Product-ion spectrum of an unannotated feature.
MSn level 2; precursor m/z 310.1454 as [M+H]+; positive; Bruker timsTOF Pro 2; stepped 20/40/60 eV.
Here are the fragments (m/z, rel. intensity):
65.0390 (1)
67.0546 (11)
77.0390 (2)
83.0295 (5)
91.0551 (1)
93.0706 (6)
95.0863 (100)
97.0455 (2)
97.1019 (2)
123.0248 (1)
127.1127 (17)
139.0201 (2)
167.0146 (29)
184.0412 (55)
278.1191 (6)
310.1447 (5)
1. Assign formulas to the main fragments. 278.1191 C15H17FNO3+; 184.0412 C8H7FNO3+; 167.0146 C8H4FO3+; 127.1127 C8H15O+; 95.0863 C7H11+; 67.0546 C5H7+
2. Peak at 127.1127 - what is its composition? C8H15O+
3. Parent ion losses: CH4O (methanol) to 278.1191
4. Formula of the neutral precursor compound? C16H20FNO4
5. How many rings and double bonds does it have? 7
6. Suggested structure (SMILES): COCC1(NC(=O)c2ccc(C(=O)O)cc2F)CCCCC1
